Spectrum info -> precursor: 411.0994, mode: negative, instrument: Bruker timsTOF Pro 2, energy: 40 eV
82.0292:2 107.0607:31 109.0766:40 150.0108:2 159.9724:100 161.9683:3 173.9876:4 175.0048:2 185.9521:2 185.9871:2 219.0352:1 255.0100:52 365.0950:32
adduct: [M+HCOO]-
neutral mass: 366.1014
candidate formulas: C17H20Cl2N4O (-0.6 ppm), C12H16F6N2O4 (-0.6 ppm), C18H14F4N2O2 (+5.6 ppm); 136 CHNOPSFCl formulas within 10 ppm
formula: C17H20Cl2N4O
precursor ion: C18H21Cl2N4O3-
fragments: 255.0100 C11H9Cl2N2O-, 159.9724 C6H4Cl2N-, 109.0766 C6H9N2-
groups: aniline nitrogen, nitrile, urea, benzene ring, piperidine, pyrrolidine, aryl chloride
name: 4-cyano-N-[1-(2,4-dichlorophenyl)pyrrolidin-3-yl]piperidine-1-carboxamide
smiles: N#CC1CCN(C(=O)NC2CCN(c3ccc(Cl)cc3Cl)C2)CC1
